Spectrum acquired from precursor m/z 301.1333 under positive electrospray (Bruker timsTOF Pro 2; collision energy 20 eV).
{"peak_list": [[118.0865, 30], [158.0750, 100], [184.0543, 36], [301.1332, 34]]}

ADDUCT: [M+H]+
NEUTRAL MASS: 300.1256
FORMULA: C12H20N4O3S
FRAGMENTS: 184.0543 C7H10N3OS+; 158.0750 C6H12N3S+; 118.0865 C5H12NO2+
GROUPS: alcohol; urea
SMILES: CC(C)(C)c1nnc(NC(=O)NC2(CO)CCOC2)s1
NAME: 3-(5-tert-butyl-1,3,4-thiadiazol-2-yl)-1-[3-(hydroxymethyl)oxolan-3-yl]urea
